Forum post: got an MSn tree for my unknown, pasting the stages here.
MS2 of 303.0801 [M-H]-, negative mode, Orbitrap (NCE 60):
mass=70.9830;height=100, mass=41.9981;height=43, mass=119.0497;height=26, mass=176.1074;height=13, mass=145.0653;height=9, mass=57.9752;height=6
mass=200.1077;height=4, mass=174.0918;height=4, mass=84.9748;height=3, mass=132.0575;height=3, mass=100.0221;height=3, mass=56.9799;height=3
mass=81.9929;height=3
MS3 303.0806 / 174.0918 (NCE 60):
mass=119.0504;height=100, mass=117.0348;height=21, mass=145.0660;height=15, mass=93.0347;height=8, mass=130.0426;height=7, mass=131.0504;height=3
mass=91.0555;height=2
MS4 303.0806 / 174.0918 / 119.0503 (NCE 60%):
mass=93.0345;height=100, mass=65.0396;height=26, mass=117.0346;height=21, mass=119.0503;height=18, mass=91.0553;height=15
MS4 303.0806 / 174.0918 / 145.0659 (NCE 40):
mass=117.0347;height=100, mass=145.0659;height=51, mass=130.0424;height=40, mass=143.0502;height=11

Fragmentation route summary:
C15H15N2O3S-, minus C4H3NO2S gives C11H12NO-, minus C3H5N gives C8H7O-
C15H15N2O3S-, minus C4H3NO2S gives C11H12NO-, minus CH3N gives C10H9O-
{"formula": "C15H16N2O3S", "smiles": "O=C(c1csc(=O)[nH]1)N1CCC(c2ccc(O)cc2)CC1"}
